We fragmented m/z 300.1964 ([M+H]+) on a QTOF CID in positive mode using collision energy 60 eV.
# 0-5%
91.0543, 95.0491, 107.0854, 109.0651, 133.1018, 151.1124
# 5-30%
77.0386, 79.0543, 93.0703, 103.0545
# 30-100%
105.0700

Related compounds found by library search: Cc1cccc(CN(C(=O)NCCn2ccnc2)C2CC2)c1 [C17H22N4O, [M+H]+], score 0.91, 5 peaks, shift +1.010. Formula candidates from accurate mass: C12H25N7S (-0.3 ppm), C11H27ClFN5O (+1.0 ppm), C19H25NO2 (+2.0 ppm), C13H27F2NO4 (-5.7 ppm), C12H22FN7O (+7.1 ppm); 13 CHNOPSFCl formulas within 10 ppm. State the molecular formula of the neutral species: C19H25NO2. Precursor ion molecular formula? C19H26NO2+. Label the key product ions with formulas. 105.0700 C8H9+, 103.0545 C8H7+, 77.0386 C6H5+. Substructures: amide; alcohol; benzene ring. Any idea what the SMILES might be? Cc1ccccc1CNC(=O)C12CC3CC(CC(O)(C3)C1)C2.
